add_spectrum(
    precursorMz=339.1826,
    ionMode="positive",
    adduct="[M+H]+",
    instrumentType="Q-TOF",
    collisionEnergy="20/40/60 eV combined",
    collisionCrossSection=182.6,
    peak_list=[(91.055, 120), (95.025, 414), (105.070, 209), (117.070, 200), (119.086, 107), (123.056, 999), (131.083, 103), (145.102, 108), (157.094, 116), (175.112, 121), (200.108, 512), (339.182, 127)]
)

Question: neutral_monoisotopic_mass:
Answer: 338.1743
Question: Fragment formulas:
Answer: 175.112 C12H15O+, 123.056 C6H7N2O+, 117.070 C9H9+, 105.070 C8H9+, 91.055 C7H7+
Question: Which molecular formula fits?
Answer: C19H22N4O2
Question: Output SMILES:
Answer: c1cc(C2(c3noc(-c4ccn(CC)n4)n3)CCOCC2)ccc1C
Question: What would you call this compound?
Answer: 5-(1-ethyl-1H-pyrazol-3-yl)-3-[4-(4-methylphenyl)oxan-4-yl]-1,2,4-oxadiazole
